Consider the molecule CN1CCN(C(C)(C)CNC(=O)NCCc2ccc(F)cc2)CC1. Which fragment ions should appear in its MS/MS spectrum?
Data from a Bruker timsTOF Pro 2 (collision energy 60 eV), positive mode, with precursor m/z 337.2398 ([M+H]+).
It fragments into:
72.0809   37; 77.0386   15; 84.0807   2; 97.0454   3; 99.0918   20; 101.1078   100; 102.0462   2; 103.0544   84; 123.0611   71
